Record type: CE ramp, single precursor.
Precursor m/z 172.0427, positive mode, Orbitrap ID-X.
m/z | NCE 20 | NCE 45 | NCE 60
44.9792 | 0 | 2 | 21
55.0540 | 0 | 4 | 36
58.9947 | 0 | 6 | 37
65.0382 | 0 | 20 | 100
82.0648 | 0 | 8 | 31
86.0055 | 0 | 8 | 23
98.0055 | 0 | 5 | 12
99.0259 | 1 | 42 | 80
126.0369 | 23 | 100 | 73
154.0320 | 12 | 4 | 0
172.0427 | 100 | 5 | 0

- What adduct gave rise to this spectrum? [M+H]+
- What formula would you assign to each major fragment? 154.0320 C7H8NOS+, 126.0369 C6H8NS+, 98.0055 C4H4NS+, 86.0055 C3H4NS+
- Neutral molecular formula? C7H9NO2S
- Inferred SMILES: n1csc(C(C)C)c1C(=O)O
